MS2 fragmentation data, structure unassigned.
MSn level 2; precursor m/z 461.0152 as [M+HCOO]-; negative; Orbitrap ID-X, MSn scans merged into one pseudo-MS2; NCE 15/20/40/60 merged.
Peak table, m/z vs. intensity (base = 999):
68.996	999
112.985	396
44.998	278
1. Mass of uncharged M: 416.0164
2. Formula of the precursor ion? C18H16Cl2FN2O5S-
3. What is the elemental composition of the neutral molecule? C17H15Cl2FN2O3S
4. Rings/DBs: 10
5. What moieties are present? amide, sulfonamide, benzene ring, piperazine, aryl fluoride, aryl chloride
6. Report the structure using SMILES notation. O=C(c1cccc(F)c1)N1CCN(S(=O)(=O)c2ccc(Cl)c(Cl)c2)CC1
